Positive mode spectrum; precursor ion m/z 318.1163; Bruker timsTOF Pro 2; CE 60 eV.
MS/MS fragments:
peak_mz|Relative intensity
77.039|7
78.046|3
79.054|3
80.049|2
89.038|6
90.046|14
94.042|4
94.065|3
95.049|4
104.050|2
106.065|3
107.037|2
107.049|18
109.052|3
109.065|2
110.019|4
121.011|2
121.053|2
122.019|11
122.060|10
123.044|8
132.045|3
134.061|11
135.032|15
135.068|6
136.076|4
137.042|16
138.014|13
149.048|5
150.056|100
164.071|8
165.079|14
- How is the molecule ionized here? [M+H]+
- Molecular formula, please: C17H19NO3S
- Which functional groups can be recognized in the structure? methoxy; aniline nitrogen; benzene ring
- Identify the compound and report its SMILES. COc1ccc2c(c1)N(Cc1ccc(S(C)=O)cc1)CCO2
